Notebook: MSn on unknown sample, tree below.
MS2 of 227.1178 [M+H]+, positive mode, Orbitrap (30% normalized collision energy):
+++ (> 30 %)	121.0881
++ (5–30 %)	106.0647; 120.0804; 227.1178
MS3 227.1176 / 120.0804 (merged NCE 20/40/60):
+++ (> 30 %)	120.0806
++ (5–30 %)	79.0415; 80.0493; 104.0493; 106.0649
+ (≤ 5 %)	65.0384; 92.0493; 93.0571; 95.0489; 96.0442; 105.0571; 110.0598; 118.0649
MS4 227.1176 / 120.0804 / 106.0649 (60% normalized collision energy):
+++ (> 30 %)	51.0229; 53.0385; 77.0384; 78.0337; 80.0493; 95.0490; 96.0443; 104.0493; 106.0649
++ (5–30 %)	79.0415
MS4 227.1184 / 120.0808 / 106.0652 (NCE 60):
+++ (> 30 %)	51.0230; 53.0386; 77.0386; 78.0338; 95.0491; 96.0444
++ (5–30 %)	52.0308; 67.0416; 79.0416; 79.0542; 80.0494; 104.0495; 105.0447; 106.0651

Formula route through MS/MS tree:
C14H15N2O+, minus C6H5NO gives C8H10N+, minus CH2 gives C7H8N+
C14H15N2O+, minus C6H5NO gives C8H10N+, minus CH2 gives C7H8N+
{"formula": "C14H14N2O", "class": "Organooxygen compounds / Carbonyl compounds", "smiles": "C(=O)(c1cccnc1)C(C)(C)c1cccnc1", "name": "metyrapone"}
